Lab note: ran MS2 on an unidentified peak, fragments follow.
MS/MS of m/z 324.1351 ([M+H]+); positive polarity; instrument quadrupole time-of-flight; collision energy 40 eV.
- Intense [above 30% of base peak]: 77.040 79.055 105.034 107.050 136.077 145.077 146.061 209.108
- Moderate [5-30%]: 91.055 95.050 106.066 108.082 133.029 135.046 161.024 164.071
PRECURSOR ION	C18H18N3O3+
DIAGNOSTIC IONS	105.034 = benzoyl, 77.040 = phenyl
FORMULA	C18H17N3O3
GROUPS	amide, benzene ring
SMILES	CNC(=O)c1cccc(OCc2nc(-c3cccc(C)c3)no2)c1
NAME	N-methyl-3-{[3-(3-methylphenyl)-1,2,4-oxadiazol-5-yl]methoxy}benzamide
